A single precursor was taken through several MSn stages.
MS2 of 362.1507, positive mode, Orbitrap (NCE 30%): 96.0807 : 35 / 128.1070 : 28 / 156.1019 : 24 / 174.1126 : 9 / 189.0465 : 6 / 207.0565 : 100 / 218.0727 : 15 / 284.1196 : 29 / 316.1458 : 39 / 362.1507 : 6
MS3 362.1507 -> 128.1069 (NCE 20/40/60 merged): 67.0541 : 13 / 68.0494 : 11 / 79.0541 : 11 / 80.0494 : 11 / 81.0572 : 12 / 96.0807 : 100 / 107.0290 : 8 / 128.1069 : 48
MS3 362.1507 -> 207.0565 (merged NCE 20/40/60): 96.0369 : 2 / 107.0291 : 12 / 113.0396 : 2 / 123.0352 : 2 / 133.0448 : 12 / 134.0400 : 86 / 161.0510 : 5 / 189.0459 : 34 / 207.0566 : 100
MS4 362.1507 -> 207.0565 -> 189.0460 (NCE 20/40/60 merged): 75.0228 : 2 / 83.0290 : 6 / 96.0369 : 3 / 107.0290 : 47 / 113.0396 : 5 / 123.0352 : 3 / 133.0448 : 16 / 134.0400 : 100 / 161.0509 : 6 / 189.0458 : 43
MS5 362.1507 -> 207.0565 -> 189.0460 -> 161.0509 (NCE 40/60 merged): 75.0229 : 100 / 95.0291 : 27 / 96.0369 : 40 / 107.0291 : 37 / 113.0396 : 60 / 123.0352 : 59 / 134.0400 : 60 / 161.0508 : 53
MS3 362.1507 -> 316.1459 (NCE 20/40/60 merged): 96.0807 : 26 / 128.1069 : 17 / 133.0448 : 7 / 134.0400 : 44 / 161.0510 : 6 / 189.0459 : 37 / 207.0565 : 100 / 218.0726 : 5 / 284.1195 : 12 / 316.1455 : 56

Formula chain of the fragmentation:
C18H21FN3O4+ -(C11H7FN2O3)-> C7H14NO+
C18H21FN3O4+ -(CH2O2)-> C17H19FN3O2+
{"adduct": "[M+H]+", "formula": "C18H20FN3O4", "smiles": "C1CN(C(=O)c2cc(-c3ccc(F)cc3)n[nH]2)CCC1(COC)C(=O)O"}
